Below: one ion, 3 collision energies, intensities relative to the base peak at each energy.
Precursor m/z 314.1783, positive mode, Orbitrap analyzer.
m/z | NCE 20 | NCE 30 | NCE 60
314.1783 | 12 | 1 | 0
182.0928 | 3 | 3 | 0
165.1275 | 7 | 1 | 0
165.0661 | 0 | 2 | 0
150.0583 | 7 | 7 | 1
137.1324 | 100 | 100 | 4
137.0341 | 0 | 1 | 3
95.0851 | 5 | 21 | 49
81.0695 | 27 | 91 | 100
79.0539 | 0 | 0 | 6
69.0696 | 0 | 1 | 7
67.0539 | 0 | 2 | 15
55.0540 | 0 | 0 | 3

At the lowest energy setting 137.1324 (C10H17+) is the base peak; at the highest, 81.0695 (C6H9+) is.
1. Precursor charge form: [M+H]+
2. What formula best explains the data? C16H27NO3S
3. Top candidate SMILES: O=C(NC1CCS(=O)(=O)CC1)C1CCC2CCCCC2C1
